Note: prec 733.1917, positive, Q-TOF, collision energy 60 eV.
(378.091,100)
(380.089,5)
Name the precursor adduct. [2M+Na]+. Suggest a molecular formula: C17H22ClNO3S. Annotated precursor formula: C34H44Cl2N2NaO6S2+. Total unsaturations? 7. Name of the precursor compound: 3-(4-chlorobenzenesulfonyl)-N-[2-(cyclohex-1-en-1-yl)ethyl]propanamide. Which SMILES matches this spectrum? O=C(CCS(=O)(=O)c1ccc(Cl)cc1)NCCC1=CCCCC1.
